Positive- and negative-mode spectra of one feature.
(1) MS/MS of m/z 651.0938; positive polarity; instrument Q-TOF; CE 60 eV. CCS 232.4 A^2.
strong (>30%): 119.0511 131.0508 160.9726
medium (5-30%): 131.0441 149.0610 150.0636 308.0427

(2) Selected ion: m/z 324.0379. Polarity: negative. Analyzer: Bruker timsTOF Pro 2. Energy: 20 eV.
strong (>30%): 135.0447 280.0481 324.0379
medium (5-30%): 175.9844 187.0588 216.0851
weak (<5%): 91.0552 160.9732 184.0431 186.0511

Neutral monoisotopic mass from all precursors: 325.0433 from 651.0938 as [2M+H]+; 325.0452 from 324.0379 as [M-H]-.
{"formula": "C14H15NO4S2", "fragments": "from the [M-H]- precursor, 280.0481 C13H14NO2S2-; 175.9844 C5H6NO2S2-; 135.0447 C8H7O2-", "smiles": "Cc1ccsc1S(=O)(=O)NCCc1ccc(C(=O)O)cc1"}
